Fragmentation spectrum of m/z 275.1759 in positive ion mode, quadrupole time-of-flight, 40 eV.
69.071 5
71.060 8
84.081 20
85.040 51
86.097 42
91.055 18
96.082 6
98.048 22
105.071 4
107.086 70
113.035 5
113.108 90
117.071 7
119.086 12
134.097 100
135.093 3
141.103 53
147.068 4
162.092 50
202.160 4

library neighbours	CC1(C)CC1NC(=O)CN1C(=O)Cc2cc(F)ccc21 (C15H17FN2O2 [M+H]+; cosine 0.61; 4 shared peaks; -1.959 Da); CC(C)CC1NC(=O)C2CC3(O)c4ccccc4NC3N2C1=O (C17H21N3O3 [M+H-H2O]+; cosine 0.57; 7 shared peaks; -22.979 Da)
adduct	[M+H]+
neutral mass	274.1681
candidate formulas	C9H22N8S (-0.7 ppm), C16H22N2O2 (+1.8 ppm), C13H23FN2O3 (-2.4 ppm), C11H22F4N2O (+6.6 ppm); 8 CHNOPSFCl formulas within 10 ppm
formula	C16H22N2O2
fragments	162.092 C10H12NO+, 141.103 C7H13N2O+, 134.097 C9H12N+, 113.108 C6H13N2+, 107.086 C8H11+, 98.048 C4H6N2O+, 86.097 C5H12N+, 85.040 C3H5N2O+
smiles	Cc1ccc(C2NC(=O)C(CC(C)C)NC2=O)cc1C
name	(6R)-3-(3,4-dimethylphenyl)-6-(2-methylpropyl)piperazine-2,5-dione
